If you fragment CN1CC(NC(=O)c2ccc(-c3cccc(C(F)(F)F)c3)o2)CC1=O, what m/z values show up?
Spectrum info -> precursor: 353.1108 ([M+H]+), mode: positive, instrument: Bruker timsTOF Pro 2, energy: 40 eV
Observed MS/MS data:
98.060 100 C5H8NO+
239.033 25 C12H6F3O2+
183.042 10 C10H6F3+
256.059 3 C12H9F3NO2+
CCS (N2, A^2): 188.1
